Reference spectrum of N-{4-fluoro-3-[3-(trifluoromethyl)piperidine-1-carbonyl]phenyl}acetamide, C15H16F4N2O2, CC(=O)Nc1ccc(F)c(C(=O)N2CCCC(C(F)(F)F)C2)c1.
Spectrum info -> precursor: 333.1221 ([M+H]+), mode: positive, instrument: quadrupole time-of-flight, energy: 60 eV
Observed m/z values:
110.0405:100 "C6H5FN+"
83.0295:50 "C5H4F+"
138.0355:29 "C7H5FNO+"
97.0452:27 "C6H6F+"
180.0461:26 "C9H7FNO2+"
111.0244:16
77.0202:15 "C3H3F2+"
152.0512:11
